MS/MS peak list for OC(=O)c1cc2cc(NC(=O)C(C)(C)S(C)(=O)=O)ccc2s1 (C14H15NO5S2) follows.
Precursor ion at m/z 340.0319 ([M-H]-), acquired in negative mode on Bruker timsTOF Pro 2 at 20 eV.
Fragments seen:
strong (>30%): 340.032 174.002
medium (5-30%): 260.039 217.992 216.050 121.033
weak (<5%): 78.986
Collision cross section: 179.3
